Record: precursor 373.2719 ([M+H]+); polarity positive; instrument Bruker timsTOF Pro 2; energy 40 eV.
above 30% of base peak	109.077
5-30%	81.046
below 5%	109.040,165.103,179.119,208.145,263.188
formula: C20H32N6O
smiles: C1CN(C(=O)c2cc(C)n(C(C)CC)n2)CCCN1Cc1cnn(CC)c1
name: 1-[1-(butan-2-yl)-5-methyl-1H-pyrazole-3-carbonyl]-4-[(1-ethyl-1H-pyrazol-4-yl)methyl]-1,4-diazepane
